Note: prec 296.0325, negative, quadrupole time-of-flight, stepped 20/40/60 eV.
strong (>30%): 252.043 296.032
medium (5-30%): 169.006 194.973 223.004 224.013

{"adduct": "[M-H]-", "candidate_formulas": "C7H4F5N7O (+0.1 ppm), C13H12ClNO5 (-2.1 ppm), C9H13F2N3O2S2 (-6.6 ppm); 58 CHNOPSFCl formulas within 10 ppm", "formula": "C13H12ClNO5", "precursor_ion": "C13H11ClNO5-", "rdbe": "8", "groups": "carboxylic acid; amide; benzene ring; aryl chloride", "smiles": "O=C(NC1(C(=O)O)CC1)c1cc(Cl)c2c(c1)OCCO2"}
